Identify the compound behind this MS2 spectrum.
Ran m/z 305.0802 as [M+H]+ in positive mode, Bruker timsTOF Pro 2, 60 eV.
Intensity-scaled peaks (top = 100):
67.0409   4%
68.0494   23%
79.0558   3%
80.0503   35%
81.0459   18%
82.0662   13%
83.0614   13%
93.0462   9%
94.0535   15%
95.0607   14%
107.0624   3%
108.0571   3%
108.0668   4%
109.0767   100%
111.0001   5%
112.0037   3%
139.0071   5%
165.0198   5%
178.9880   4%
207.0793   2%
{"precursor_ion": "C14H14ClN4O2+", "fragments": "111.0001 C6H4Cl+, 109.0767 C6H9N2+, 108.0668 C6H8N2+, 95.0607 C5H7N2+, 94.0535 C5H6N2+, 83.0614 C4H7N2+, 81.0459 C4H5N2+, 80.0503 C5H6N+", "formula": "C14H13ClN4O2", "groups": "benzene ring, pyrazole, aryl chloride", "smiles": "Cn1nccc1CCn1c(-c2ccccc2Cl)noc1=O", "name": "3-(2-chlorophenyl)-4-[2-(1-methyl-1H-pyrazol-5-yl)ethyl]-4,5-dihydro-1,2,4-oxadiazol-5-one"}
